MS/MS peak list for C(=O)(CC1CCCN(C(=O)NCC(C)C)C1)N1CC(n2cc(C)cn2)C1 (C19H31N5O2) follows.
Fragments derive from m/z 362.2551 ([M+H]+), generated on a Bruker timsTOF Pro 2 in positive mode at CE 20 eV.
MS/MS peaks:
126.0919,11
138.1034,30
263.1875,100
289.1665,20
362.2557,40
